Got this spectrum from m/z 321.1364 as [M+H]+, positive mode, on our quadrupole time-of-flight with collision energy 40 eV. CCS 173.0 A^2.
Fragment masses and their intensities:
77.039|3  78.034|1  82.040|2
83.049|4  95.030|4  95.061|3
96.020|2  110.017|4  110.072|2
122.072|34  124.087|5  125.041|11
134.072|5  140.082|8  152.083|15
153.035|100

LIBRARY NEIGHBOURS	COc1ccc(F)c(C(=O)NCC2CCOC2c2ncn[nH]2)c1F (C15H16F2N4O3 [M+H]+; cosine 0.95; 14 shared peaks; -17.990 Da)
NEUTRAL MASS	320.1285
CANDIDATE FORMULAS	C15H17FN4O3 (+2.0 ppm), C16H26Cl2O2 (-5.8 ppm), C23H16N2 (-7.0 ppm); 49 CHNOPSFCl formulas within 10 ppm
FORMULA	C15H17FN4O3
FRAGMENTS	153.035 C8H6FO2+, 140.082 C6H10N3O+, 125.041 C7H6FO+
GROUPS	amide, methoxy, benzene ring, aryl fluoride
SMILES	COc1cccc(C(=O)NCC2CCOC2c2ncn[nH]2)c1F
NAME	2-fluoro-3-methoxy-N-{[(2S,3S)-2-(1H-1,2,4-triazol-5-yl)oxolan-3-yl]methyl}benzamide
